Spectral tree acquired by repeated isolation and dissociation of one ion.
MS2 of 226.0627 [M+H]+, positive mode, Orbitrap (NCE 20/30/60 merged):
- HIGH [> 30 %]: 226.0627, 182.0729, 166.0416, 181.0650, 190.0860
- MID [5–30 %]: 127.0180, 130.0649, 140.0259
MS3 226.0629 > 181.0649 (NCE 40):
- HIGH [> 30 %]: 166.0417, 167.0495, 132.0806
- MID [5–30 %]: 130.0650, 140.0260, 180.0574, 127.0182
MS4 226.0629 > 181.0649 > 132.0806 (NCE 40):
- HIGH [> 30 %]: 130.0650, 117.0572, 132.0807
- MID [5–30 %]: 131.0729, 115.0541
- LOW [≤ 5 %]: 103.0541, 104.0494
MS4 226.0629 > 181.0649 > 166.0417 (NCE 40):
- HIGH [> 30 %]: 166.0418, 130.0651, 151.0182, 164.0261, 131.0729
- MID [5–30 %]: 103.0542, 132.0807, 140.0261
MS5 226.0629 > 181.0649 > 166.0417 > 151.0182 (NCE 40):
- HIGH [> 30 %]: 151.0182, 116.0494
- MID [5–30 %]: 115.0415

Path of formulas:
C11H13ClNO2+ -(CHO2)-> C10H12ClN+ -(CH2Cl)-> C9H10N+
C11H13ClNO2+ -(CHO2)-> C10H12ClN+ -(CH3)-> C9H9ClN+ -(CH3)-> C8H6ClN+
Which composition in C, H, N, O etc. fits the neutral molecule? C11H12ClNO2
Structural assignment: CC1(C)C(C(=O)O)C1c1ccncc1Cl
